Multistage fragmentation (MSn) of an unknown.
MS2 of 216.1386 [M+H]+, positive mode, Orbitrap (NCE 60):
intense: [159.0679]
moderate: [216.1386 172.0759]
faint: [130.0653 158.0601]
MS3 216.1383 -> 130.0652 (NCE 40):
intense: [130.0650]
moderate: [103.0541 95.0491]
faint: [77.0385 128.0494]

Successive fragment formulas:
C14H18NO+ -(C5H10O)-> C9H8N+
{"formula": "C14H17NO", "name": "2-Pentyl-1H-quinolin-4-one", "smiles": "CCCCCc1cc(=O)c2ccccc2[nH]1"}
